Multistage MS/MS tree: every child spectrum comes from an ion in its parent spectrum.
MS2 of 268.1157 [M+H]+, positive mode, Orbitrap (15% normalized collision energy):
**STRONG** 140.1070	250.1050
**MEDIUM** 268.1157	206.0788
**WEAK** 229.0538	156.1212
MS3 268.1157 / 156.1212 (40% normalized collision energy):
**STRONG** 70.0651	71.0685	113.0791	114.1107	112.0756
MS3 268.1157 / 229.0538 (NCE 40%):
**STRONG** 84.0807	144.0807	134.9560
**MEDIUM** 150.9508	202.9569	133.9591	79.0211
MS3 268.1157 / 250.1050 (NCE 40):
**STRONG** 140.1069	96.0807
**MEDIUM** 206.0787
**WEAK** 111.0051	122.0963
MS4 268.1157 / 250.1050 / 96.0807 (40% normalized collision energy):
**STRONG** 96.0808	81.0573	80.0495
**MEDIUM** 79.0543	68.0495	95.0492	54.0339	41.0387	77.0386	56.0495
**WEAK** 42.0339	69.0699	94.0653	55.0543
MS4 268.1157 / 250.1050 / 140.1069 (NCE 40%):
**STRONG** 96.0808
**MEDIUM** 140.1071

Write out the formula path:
C11H17F3NO3+, minus CH8F gives C10H9F2NO3+
C11H17F3NO3+, minus H2O gives C11H15F3NO2+, minus C5H5F3O2 gives C6H10N+
C11H17F3NO3+, minus H2O gives C11H15F3NO2+, minus C3HF3O gives C8H14NO+
FORMULA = C11H16F3NO3
SMILES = C1CCN(C(=O)CC(F)(F)F)CC1CCC(=O)O
